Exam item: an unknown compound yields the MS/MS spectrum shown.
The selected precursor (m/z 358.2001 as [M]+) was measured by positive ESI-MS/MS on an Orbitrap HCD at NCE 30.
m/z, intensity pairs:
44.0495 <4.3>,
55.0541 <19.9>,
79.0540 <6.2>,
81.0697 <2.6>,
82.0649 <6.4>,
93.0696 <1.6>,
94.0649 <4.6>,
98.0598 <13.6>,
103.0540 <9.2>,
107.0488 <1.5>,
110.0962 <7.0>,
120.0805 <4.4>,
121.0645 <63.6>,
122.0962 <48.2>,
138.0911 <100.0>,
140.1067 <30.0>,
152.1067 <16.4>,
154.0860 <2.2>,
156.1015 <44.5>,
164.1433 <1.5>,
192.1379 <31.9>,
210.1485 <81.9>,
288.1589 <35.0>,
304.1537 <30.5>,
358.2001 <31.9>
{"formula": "C21H28NO4+", "groups": "ester, alcohol, quaternary ammonium, benzene ring, piperidine, morpholine, pyrrolidine", "smiles": "C[N+]1(CC2CC2)C2CC(OC(=O)C(CO)c3ccccc3)CC1C1OC12", "name": "cimetropium"}
